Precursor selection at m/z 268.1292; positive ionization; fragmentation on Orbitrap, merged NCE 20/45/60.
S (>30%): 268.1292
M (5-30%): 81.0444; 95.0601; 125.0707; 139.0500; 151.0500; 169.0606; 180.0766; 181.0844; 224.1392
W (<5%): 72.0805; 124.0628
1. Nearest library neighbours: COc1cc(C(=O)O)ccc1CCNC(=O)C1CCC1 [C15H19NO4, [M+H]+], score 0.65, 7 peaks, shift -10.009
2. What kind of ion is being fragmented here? [M+H]+
3. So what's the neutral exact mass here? 267.1219
4. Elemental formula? C12H17N3O4
5. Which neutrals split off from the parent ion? CO2 (carbon dioxide) to 224.1392
6. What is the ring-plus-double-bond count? 6
7. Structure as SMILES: CCCN(CC(=O)O)C(=O)c1cnc2n1CCOC2
